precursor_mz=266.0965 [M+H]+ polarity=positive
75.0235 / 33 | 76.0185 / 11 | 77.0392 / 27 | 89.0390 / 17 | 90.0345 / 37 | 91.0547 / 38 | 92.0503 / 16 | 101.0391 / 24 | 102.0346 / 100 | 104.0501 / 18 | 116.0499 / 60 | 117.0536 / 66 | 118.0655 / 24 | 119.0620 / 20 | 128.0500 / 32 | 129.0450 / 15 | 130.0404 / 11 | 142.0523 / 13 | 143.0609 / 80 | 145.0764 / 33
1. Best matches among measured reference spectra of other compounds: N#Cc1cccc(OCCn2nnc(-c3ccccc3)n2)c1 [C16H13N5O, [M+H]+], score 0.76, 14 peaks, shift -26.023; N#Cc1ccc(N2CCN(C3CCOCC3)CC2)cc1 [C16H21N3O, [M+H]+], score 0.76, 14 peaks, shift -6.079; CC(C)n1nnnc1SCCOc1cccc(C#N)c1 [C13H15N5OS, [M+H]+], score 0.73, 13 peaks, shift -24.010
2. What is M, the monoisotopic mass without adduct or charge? 265.0885
3. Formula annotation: C12H15N3O2S
4. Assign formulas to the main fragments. 145.0764 C9H9N2+, 143.0609 C9H7N2+, 128.0500 C9H6N+, 116.0499 C8H6N+, 102.0346 C7H4N+, 91.0547 C7H7+, 90.0345 C6H4N+, 75.0235 C6H3+
5. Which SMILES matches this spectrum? N#Cc1ccc(NCCN2CCCS2(=O)=O)cc1
6. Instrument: Bruker timsTOF Pro 2
7. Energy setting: 60 eV
8. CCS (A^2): 163.5
